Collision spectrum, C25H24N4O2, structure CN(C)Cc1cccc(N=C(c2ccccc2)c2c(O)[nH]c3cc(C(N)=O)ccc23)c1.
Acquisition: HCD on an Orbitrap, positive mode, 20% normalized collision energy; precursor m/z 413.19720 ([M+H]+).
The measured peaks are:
297.13861 3 C21H17N2+
325.13336 6 C22H17N2O+
368.13913 100 C23H18N3O2+
413.19730 88 C25H25N4O2+
